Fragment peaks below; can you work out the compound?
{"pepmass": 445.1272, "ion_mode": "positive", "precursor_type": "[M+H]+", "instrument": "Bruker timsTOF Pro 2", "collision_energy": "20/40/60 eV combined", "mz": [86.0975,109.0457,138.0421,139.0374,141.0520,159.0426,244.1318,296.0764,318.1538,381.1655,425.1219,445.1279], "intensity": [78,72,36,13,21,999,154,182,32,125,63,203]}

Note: [M+H]+ assumed; M = 445.1272 - 1.0073 = 444.1199 Da.
Within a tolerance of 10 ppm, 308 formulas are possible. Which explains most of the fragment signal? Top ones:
C19H23ClF2N4O2S +0.2 ppm, 100%
C18H23F2N4O3PS +0.6 ppm, 100%
C17H19F3N6O3S +1.8 ppm, 100%
Tied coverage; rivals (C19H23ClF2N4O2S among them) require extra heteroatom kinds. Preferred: C17H19F3N6O3S, +1.8 ppm, RDBE 10.
Observed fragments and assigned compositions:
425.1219 C17H19F2N6O3S+, loss of hydrogen fluoride (FH)
86.0975 C5H12N+, loss of C12H8F3N5O3S
Substructure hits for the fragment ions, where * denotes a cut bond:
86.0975 *NC(*)CC(C)C
Structure: CC(C)CC(NS(=O)(=O)Cc1cccc(C(F)(F)F)c1)c1nc(-c2nnc[nH]2)no1 (C17H19F3N6O3S).
